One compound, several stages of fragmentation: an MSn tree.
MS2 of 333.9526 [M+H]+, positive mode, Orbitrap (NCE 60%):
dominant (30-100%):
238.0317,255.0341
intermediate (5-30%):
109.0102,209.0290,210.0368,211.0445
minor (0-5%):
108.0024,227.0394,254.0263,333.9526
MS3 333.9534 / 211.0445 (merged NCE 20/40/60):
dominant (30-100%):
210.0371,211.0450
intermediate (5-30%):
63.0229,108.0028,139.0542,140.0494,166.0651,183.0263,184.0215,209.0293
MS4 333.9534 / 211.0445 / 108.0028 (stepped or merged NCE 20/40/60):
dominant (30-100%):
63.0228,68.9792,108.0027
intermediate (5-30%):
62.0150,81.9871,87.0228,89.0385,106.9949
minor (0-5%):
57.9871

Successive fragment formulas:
C14H9BrNO2S+, minus CBrO2 gives C13H9NS+
formula: C14H8BrNO2S
class: Benzothiazoles
smiles: c1c(C(=O)O)ccc2nc(-c3ccccc3Br)sc12
